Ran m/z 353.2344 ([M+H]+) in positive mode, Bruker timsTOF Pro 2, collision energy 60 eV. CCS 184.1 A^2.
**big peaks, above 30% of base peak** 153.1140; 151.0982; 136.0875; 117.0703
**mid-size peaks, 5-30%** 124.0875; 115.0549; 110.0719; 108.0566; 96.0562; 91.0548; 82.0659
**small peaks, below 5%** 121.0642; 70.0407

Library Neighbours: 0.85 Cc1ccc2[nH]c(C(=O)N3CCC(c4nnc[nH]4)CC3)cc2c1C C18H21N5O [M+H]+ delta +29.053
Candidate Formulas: C21H28N4O (+2.3 ppm), C17H33FO6 (+2.9 ppm), C17H36O5S (-3.5 ppm), C21H33FOS (+10.0 ppm); 26 CHNOPSFCl formulas within 10 ppm
Formula: C21H28N4O
Fragments: 153.1140 C7H13N4+, 151.0982 C7H11N4+, 117.0703 C9H9+
Diagnostic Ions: 91.0548 = benzyl/tropylium
Smiles: CC(C)n1cnnc1C1CCN(C(=O)CC2CCc3ccccc32)CC1
Name: 2-(2,3-dihydro-1H-inden-1-yl)-1-{4-[4-(propan-2-yl)-4H-1,2,4-triazol-3-yl]piperidin-1-yl}ethan-1-one
